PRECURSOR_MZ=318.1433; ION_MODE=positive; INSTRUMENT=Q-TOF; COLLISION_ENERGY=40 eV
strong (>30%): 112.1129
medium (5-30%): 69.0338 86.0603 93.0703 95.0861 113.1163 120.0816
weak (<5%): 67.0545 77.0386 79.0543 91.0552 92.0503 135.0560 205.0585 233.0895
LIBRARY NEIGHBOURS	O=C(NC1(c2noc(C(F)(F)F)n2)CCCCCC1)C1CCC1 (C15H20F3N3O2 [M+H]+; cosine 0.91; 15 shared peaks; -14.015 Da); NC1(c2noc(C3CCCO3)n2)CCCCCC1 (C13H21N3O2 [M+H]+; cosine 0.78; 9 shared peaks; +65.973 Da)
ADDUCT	[M+H]+
NEUTRAL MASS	317.1351
CANDIDATE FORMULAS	C16H22ClF2NO (+0.7 ppm), C11H20ClN7O2 (-2.1 ppm), C14H18F3N3O2 (+2.9 ppm), C7H15F4N9O (+7.7 ppm), C14H24ClN3OS (+10.0 ppm); 39 CHNOPSFCl formulas within 10 ppm
FORMULA	C14H18F3N3O2
SMILES	O=C(NC1(c2noc(C(F)(F)F)n2)CCCCCC1)C1CC1
